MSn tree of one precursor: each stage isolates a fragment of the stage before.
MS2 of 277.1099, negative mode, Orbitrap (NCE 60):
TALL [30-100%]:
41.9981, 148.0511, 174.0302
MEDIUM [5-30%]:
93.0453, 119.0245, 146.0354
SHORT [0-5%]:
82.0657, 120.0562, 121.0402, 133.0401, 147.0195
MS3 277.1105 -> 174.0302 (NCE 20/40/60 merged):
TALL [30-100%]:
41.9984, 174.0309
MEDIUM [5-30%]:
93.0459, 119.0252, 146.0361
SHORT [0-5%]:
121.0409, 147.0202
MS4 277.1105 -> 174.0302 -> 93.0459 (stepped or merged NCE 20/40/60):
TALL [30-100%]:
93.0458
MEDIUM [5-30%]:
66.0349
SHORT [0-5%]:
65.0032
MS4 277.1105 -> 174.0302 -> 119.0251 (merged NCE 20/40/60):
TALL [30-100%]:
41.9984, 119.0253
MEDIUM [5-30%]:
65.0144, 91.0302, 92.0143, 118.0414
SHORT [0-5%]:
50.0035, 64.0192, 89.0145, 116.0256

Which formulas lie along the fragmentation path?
C13H14FN4O2- -(C5H10FN)-> C8H4N3O2- -(C2HNO)-> C6H3N2O-
Ion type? [M-H]-
Formula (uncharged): C13H15FN4O2
Compound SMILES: O=C1NCc2cc(NC(=O)N3CCCC(F)C3)cnc21
